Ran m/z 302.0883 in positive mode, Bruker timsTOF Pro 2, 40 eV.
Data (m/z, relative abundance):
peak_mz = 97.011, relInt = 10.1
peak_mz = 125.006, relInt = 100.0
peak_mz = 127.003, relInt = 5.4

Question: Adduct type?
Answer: [M+H]+
Question: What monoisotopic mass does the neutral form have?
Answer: 301.0806
Question: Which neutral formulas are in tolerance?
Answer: C13H19NO3S2 (+1.3 ppm), C10H12FN5O5 (-4.1 ppm), C9H18F2N3O2PS (-5.0 ppm), C10H21Cl2N3OS (+9.2 ppm), C13H11F4N3O (-9.3 ppm); 41 CHNOPSFCl formulas within 10 ppm
Question: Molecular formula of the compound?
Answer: C13H19NO3S2
Question: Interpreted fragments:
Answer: 125.006 C6H5OS+, 97.011 C5H5S+
Question: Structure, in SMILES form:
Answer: Cc1cscc1C(=O)N(C)C1CCCC1S(C)(=O)=O
